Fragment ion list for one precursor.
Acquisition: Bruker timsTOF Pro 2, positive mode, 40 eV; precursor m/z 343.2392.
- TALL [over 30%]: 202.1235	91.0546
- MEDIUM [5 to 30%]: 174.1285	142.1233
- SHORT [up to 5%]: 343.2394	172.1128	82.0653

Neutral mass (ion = [M+H]+): 343.2392 - 1.0073 = 342.2319 Da.
For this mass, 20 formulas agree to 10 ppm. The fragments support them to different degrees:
C14H30N8S +1.5 ppm, 59%
C21H30N2O2 +3.5 ppm, 100%
C16H31ClN6 +6.0 ppm, 87%
C16H28F2N6 -7.1 ppm, 59%
C14H27FN8O +8.0 ppm, 63%
Highest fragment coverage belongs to C21H30N2O2, which deviates by +3.5 ppm and has RDBE 8.
Peak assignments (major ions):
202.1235 C13H16NO+, loss of C8H15NO
174.1285 C12H16N+, loss of C9H15NO2
142.1233 C8H16NO+, loss of C13H15NO
91.0546 C7H7+, loss of C14H24N2O2; benzyl/tropylium
Note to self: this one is O=C(C1CCN(Cc2ccccc2)CC1)N1CCOC2CCCCC21, C21H30N2O2.
Remember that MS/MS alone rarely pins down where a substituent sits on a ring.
